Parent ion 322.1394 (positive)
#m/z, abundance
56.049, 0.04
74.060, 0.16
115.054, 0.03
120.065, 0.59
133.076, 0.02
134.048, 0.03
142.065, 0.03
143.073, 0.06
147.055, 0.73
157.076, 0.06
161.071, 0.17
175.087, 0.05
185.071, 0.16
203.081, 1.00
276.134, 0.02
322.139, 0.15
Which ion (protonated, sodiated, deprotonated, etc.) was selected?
[M+H]+
Formulas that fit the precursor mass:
C18H24ClNS (+1.0 ppm), C15H19N3O5 (-1.1 ppm), C10H22F3N3O3S (-4.0 ppm); 20 CHNOPSFCl formulas within 5 ppm
Formula:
C15H19N3O5
Assign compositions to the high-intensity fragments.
203.081 C11H11N2O2+, 161.071 C9H9N2O+, 147.055 C8H7N2O+, 120.065 C4H10NO3+, 74.060 C3H8NO+
Please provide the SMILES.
CC(O)(CNC(=O)CCCc1ccc2[nH]c(=O)[nH]c2c1)C(=O)O
Which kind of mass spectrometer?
Orbitrap ID-X
Energy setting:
NCE 15/20/60 merged
